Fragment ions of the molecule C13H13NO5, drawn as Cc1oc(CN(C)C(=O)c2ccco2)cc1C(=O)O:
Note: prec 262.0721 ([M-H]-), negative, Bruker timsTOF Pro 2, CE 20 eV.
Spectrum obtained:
data <- data.frame(m_z = c(67.019, 79.020, 93.034, 124.040, 137.026, 150.056, 164.035, 218.083, 262.072),
  rel_int = c(3, 3, 3, 9, 2, 8, 11, 100, 3))
CCS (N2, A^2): 169.3
